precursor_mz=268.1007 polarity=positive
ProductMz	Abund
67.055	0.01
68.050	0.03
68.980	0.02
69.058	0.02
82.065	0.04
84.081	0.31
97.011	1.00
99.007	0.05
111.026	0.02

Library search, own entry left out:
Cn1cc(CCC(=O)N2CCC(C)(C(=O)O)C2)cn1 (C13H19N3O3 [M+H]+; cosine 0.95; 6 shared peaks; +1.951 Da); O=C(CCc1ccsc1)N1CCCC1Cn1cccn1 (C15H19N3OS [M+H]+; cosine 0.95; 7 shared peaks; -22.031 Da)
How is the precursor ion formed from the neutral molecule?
[M+H]+
Formulas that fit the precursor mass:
C11H11F2N5O (+1.0 ppm), C13H17NO3S (+1.9 ppm), C10H18FNO4S (-2.4 ppm), C9H16F2N3O2P (-5.2 ppm), C7H18N5O2PS (+5.8 ppm); 16 CHNOPSFCl formulas within 10 ppm
Anyone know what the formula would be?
C13H17NO3S
Suggested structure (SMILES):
CC1(C(=O)O)CCN(C(=O)CCc2cccs2)C1
Instrument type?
Bruker timsTOF Pro 2
Energy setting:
60 eV
CCS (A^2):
157.1
